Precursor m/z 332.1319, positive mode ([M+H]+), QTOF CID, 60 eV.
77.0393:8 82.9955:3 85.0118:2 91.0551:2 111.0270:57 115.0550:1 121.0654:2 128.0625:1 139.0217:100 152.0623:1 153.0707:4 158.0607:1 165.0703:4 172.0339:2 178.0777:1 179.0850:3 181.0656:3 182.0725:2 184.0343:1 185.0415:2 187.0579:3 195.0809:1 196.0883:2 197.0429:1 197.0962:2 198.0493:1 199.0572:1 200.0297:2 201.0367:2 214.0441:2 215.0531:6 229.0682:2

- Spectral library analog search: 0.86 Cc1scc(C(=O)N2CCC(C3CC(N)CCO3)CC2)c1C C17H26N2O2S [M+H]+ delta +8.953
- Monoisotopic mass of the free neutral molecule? 331.1242
- Formula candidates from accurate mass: C18H21NO3S (+1.2 ppm), C19H14FN5 (+3.9 ppm), C15H20ClF2N3O (-5.1 ppm), C11H26NO6PS (+8.4 ppm); 55 CHNOPSFCl formulas within 10 ppm
- Assigned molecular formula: C18H21NO3S
- What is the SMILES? COc1cccc(C2CN(C(=O)c3csc(C)c3C)CCO2)c1
